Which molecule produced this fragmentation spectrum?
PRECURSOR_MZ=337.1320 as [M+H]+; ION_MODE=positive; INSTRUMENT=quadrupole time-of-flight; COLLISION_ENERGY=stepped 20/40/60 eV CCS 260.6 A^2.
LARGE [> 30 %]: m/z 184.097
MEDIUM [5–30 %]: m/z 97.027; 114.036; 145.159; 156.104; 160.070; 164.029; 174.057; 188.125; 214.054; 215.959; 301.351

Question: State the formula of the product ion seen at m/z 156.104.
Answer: C8H14NO2+
Question: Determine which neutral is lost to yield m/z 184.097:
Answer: C8H8ClN
Question: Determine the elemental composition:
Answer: C17H21ClN2O3
Question: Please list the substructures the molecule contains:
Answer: amide, lactam, methoxy, benzene ring, aryl chloride
Question: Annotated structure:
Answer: COC1CCCCN(CC(=O)N2Cc3ccc(Cl)cc3C2)C1=O
Question: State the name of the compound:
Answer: 1-[2-(5-chloro-2,3-dihydro-1H-isoindol-2-yl)-2-oxoethyl]-3-methoxyazepan-2-one
